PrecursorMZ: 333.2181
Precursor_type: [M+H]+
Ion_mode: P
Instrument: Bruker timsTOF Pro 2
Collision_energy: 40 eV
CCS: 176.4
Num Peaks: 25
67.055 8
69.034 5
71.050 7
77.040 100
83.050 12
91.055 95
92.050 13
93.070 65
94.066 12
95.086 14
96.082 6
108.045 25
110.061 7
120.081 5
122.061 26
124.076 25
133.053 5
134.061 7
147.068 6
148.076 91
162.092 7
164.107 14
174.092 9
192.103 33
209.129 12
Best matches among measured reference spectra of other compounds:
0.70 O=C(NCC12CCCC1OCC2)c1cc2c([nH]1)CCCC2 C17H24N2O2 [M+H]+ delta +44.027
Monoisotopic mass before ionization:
332.2100
Candidate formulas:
C19H28N2O3 (+2.5 ppm), C17H30F2N2S (+3.2 ppm), C14H29ClN6O (+5.1 ppm); 19 CHNOPSFCl formulas within 10 ppm
What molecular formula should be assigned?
C19H28N2O3
Elemental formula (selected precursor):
C19H29N2O3+
Identify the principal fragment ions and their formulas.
148.076 C9H10NO+; 91.055 C7H7+; 77.040 C6H5+
Output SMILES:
COC1CC(NCc2ccncc2OCC2CCOC2)C12CCC2
